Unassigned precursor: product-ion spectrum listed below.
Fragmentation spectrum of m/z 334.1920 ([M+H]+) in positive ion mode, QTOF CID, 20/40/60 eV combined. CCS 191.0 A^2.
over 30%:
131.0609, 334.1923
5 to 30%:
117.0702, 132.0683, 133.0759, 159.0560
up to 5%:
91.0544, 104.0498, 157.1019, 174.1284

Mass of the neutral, [M+H]+ basis: 334.1920 - 1.0073 = 333.1847 Da
Exam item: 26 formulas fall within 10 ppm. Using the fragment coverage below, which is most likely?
C18H24FN3O2 -1.6 ppm, 93%
C21H23N3O +1.8 ppm, 93%
C18H27N3OS -8.3 ppm, 93%
Tied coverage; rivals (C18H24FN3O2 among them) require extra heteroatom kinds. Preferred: C21H23N3O, +1.8 ppm, RDBE 12.
Main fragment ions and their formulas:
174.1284 C12H16N+, loss of C9H8N2O
159.0560 C9H7N2O+, loss of C12H17N
133.0759 C8H9N2+, loss of C13H15NO
132.0683 C8H8N2+, loss of C13H16NO
131.0609 C8H7N2+, loss of C13H17NO
117.0702 C9H9+, loss of C12H15N3O
104.0498 C7H6N+, loss of C14H18N2O
Cleaved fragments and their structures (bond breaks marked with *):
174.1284 *N1CCC(c2ccccc2)C1(C)C
159.0560 *C(=O)Cc1c[nH]c2ncccc12
133.0759 *Cc1c[nH]c2ncccc12
132.0683 *Cc1c[nH]c2ncccc12
Structure: CC1(C)C(c2ccccc2)CCN1C(=O)Cc1c[nH]c2ncccc12 (C21H23N3O).
